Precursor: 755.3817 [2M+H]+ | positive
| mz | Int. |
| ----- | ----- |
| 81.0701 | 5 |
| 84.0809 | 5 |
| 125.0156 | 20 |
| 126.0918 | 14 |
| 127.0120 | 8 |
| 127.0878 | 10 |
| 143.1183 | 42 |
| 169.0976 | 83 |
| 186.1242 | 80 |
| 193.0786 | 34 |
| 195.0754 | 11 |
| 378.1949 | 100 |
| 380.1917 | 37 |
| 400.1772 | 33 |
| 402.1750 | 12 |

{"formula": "C20H28ClN3O2", "smiles": "CC(=O)N1CCC(NC(=O)NC(c2cccc(Cl)c2)C2CCCC2)CC1", "instrument": "Bruker timsTOF Pro 2", "collision_energy": "stepped 20/40/60 eV", "ccs": "272.0"}
